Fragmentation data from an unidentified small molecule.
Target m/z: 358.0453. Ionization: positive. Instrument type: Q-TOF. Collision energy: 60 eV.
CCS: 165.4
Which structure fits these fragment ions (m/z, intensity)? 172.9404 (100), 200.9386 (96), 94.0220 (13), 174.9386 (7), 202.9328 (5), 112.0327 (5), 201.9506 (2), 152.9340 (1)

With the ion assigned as [M+H]+, the free molecule has mass 358.0453 - 1.0073 = 357.0380.
The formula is C15H17BrFNO3 (+1.2 ppm, RDBE 7).
Sub-formulas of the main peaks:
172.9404 C6H3BrF+, loss of C9H15NO3
94.0220 C6H3F+, loss of C9H15BrNO3
Substructures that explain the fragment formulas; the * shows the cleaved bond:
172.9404 *c1cc(F)ccc1Br
94.0220 *c1ccc(F)cc1*
Note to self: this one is O=C(O)CCC1CCCN(C(=O)c2cc(F)ccc2Br)C1, C15H17BrFNO3.
